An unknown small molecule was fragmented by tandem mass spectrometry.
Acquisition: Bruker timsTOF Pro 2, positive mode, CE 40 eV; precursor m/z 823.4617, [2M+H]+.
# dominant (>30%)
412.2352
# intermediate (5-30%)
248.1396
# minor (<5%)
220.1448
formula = C22H29N5O3
smiles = CNC(=O)c1cccc(CNC(=O)C(Cc2c[nH]cn2)NC(=O)C2CCCCC2)c1
